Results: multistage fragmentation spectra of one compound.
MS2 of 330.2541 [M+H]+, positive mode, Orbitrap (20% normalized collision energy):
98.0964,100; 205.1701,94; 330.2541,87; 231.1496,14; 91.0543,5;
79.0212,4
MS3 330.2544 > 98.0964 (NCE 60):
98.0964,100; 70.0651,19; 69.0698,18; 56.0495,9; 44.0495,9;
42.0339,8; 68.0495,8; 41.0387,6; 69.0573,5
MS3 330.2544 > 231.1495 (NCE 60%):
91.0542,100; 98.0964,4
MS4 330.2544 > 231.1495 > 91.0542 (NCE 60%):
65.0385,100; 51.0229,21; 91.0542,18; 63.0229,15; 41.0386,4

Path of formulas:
C20H32N3O+ -(C14H20N2O)-> C6H12N+
C20H32N3O+ -(C6H13N)-> C14H19N2O+ -(C7H12N2O)-> C7H7+
Q: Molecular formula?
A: C20H31N3O
Q: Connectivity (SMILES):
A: O=C(NC1CCCCC1)N(Cc1ccccc1)CC1CCNCC1
